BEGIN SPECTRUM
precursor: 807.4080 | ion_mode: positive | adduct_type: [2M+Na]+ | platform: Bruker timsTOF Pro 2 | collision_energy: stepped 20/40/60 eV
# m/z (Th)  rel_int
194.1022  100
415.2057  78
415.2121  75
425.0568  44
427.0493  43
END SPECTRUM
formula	C24H28N2O3
